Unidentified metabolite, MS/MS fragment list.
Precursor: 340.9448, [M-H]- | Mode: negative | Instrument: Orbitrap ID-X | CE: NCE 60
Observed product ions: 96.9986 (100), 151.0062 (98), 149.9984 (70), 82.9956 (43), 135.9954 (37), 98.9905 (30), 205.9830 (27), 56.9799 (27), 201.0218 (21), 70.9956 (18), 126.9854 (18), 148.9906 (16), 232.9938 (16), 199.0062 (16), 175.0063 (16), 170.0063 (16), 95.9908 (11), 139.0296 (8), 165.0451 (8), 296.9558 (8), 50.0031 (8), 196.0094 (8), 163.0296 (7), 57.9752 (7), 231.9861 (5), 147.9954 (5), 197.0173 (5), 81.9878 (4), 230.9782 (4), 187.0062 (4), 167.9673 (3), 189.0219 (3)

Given [M-H]-, one obtains M = 340.9448 + 1.0073 = 341.9521 Da.
48 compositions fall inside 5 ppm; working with C12H7ClN2O4S2 (-4.4 ppm; RDBE 10).
Annotated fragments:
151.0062 C7H4ClN2-, loss of C5H2O4S2
149.9984 C7H3ClN2-, loss of C5H3O4S2
135.9954 C7H3ClN-, loss of C5H3NO4S2
98.9905 C4H3OS-, loss of C8H3ClN2O3S
82.9956 C4H3S-, loss of C8H3ClN2O4S
Fragments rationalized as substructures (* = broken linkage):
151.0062 *Nc1ccc(Cl)c(C#N)c1
149.9984 *Nc1ccc(Cl)c(C#N)c1
135.9954 *c1ccc(Cl)c(C#N)c1
82.9956 *c1ccc(*)s1
Formula C12H7ClN2O4S2 - structure N#Cc1cc(NS(=O)(=O)c2ccc(C(=O)O)s2)ccc1Cl.
